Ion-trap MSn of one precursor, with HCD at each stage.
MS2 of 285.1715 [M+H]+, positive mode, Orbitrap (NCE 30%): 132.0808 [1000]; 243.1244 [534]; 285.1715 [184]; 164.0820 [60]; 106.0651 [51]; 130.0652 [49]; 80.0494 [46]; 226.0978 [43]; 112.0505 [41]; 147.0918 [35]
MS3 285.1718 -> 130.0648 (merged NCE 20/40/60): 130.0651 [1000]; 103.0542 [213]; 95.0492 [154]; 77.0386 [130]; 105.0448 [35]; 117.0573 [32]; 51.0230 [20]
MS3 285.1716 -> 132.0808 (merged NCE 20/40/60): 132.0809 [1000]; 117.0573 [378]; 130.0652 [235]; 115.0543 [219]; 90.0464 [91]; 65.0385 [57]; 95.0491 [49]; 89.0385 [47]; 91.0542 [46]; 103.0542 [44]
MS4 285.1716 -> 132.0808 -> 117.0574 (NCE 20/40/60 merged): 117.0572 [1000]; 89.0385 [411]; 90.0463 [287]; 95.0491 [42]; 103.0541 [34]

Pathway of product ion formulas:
C16H21N4O+ -(C7H13N3O)-> C9H8N+
C16H21N4O+ -(C7H11N3O)-> C9H10N+ -(CH3)-> C8H7N+
1. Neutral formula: C16H20N4O
2. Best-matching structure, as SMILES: CC(C)Oc1nccnc1N1CCCC1c1cccnc1
